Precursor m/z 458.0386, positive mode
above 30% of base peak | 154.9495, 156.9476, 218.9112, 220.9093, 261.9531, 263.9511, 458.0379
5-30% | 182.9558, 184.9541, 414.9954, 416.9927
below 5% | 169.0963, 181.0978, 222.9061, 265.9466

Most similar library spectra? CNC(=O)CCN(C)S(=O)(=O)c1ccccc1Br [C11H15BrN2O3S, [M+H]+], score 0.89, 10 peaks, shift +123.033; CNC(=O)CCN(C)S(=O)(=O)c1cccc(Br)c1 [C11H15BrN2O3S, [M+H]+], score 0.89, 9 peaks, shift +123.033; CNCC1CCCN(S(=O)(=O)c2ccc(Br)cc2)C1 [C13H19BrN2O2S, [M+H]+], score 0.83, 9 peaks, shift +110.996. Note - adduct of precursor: [M+H]+. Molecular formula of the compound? C17H20BrN3O5S. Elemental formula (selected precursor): C17H21BrN3O5S+. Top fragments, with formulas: 261.9531 C8H9BrNO2S+; 218.9112 C6H4BrO2S+; 154.9495 C6H4Br+. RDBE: 9. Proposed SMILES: C(C(=O)N1CC2(C)C(=O)NC(=O)C2(C)C1)N(C)S(=O)(=O)c1ccc(Br)cc1. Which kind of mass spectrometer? Bruker timsTOF Pro 2. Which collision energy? stepped 20/40/60 eV. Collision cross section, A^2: 196.8.
